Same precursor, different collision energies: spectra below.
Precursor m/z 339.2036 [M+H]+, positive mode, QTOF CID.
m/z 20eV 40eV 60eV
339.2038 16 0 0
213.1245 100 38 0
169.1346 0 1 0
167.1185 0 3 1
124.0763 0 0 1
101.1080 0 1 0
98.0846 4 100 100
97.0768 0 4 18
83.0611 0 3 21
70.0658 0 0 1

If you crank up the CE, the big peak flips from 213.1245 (C10H17N2O3+) to 98.0846 (C5H10N2+).
Annotate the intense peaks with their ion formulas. 213.1245 C10H17N2O3+; 98.0846 C5H10N2+; 97.0768 C5H9N2+; 83.0611 C4H7N2+. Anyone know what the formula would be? C16H26N4O4. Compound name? 3-(4-{[3-(2-methylpropyl)-1,2,4-oxadiazol-5-yl]methyl}piperazin-1-yl)oxolane-3-carboxylic acid. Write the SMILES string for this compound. CC(C)Cc1noc(CN2CCN(C3(C(=O)O)CCOC3)CC2)n1.
